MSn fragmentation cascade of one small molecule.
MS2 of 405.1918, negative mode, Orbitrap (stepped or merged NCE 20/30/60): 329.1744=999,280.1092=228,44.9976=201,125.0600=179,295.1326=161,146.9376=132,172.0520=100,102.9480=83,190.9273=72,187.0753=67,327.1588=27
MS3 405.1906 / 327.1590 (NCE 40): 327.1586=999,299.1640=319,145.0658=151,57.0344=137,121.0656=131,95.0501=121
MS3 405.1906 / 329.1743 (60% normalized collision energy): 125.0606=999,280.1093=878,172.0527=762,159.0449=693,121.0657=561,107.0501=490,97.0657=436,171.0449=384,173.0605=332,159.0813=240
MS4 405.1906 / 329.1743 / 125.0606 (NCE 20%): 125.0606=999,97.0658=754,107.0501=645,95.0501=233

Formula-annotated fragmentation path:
C22H29O7-, minus C2H6O3 gives C20H23O4-
C22H29O7-, minus C2H4O3 gives C20H25O4-, minus C13H16O2 gives C7H9O2-
ADDUCT	[M+HCOO]-
FORMULA	C21H28O5
CLASS	Lipids and lipid-like molecules > Steroids and steroid derivatives > Hydroxysteroids
SMILES	CC12C=CC(=O)C=C1CCC1C2C(O)CC2(C)C1CCC2(O)C(=O)CO
NAME	prednisolone
